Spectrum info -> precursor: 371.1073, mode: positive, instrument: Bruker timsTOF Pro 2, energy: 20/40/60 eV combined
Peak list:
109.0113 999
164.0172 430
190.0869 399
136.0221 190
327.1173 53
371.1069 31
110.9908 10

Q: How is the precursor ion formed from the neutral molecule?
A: [M+H]+
Q: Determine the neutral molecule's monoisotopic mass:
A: 370.0987
Q: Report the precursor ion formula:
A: C19H19N2O4S+
Q: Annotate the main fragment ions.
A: 327.1173 C18H19N2O2S+, 190.0869 C11H12NO2+, 164.0172 C8H6NOS+, 136.0221 C7H6NS+
Q: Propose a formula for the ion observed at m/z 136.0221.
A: C7H6NS+
Q: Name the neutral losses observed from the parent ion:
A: CO2 (carbon dioxide) to 327.1173
Q: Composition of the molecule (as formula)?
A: C19H18N2O4S
Q: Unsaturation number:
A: 12
Q: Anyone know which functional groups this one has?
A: ester, aniline nitrogen, benzene ring, morpholine, thiophene
Q: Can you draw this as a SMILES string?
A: O=C(OCc1coc(-c2cccs2)n1)c1ccc(N2CCOCC2)cc1
